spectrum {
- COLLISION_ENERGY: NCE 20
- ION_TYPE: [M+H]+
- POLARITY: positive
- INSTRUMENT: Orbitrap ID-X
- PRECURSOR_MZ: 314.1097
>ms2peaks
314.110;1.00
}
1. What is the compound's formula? C17H13F2N3O
